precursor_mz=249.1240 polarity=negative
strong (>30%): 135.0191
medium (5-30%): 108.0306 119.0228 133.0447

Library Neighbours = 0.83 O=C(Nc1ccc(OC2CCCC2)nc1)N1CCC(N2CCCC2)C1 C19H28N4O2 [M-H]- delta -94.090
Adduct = [M-H]-
Neutral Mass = 250.1317
Formula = C13H18N2O3
Fragments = 135.0191 C6H3N2O2-; 119.0228 C6H3N2O-; 108.0306 C5H4N2O-
Smiles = COc1ccncc1NC(=O)CCC1CCOC1
Name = N-(4-methoxypyridin-3-yl)-3-(oxolan-3-yl)propanamide
Instrument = Bruker timsTOF Pro 2
Collision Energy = 60 eV
